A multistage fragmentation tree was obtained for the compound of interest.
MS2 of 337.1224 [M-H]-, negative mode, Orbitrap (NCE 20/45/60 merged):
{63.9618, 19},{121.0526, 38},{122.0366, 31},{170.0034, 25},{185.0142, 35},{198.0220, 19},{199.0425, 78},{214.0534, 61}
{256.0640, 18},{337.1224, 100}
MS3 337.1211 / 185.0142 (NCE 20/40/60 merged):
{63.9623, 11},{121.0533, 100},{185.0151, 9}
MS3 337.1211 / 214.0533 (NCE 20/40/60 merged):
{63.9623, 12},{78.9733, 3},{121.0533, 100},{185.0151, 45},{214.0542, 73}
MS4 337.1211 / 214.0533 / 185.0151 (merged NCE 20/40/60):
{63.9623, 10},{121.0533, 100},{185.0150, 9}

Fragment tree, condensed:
C16H21N2O4S-, minus C9H14NO gives C7H7NO3S-
C16H21N2O4S-, minus C7H9NO gives C9H12NO3S-, minus C2H5 gives C7H7NO3S-
Q: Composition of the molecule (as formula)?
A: C16H22N2O4S
Q: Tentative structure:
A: CCOc1ccc(S(=O)(=O)NCC(O)c2cccn2C)cc1C
